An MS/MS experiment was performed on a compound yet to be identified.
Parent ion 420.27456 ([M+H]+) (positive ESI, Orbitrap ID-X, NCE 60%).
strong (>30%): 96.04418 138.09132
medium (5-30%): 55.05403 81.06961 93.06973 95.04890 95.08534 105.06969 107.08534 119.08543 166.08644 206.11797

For [M+H]+ the neutral molecule weighs 420.27456 - 1.0073 = 419.2673.
Q: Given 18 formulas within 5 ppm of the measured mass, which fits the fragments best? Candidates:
C24H37NO5 +0.3 ppm, 100%
C17H37N7O3S -1.4 ppm, 95%
C18H38N5O4P +2.7 ppm, 95%
Taking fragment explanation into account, C24H37NO5 ranks highest (+0.3 ppm; RDBE 7).
What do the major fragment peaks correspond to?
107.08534 C8H11+, loss of C16H27NO5
96.04418 C5H6NO+, loss of C19H32O4
95.04890 C6H7O+, loss of C18H31NO4
81.06961 C6H9+, loss of C18H29NO5
55.05403 C4H7+, loss of C20H31NO5
Here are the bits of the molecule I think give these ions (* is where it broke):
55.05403 *CC(C)C
Conclusion: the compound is CC1=CC2C=C(C)C(C)C3C(CC(C)C)NC(=O)C23C(=O)CC(O)C(O)C(O)CC1, formula C24H37NO5.
Which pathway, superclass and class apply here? Alkaloids; Pseudoalkaloids; Cytochalasan alkaloids
